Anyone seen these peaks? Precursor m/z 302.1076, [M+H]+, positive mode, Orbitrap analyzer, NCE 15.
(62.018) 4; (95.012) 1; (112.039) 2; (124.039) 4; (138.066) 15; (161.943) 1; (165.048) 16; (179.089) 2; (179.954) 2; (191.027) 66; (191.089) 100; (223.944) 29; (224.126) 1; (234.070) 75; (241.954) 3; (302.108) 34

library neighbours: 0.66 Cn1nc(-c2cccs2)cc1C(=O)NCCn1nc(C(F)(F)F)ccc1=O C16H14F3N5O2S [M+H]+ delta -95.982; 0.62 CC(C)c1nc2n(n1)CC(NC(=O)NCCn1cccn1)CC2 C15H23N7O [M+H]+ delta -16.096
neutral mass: 301.0997
candidate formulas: C15H21Cl2NO (+1.0 ppm), C14H15N5OS (+2.0 ppm), C11H22ClFNO3P (-2.2 ppm), C12H22Cl2FNO2 (-2.8 ppm); 19 CHNOPSFCl formulas within 5 ppm
formula: C14H15N5OS
smiles: Cc1nc(-n2cccc2)sc1C(=O)NCCn1cccn1
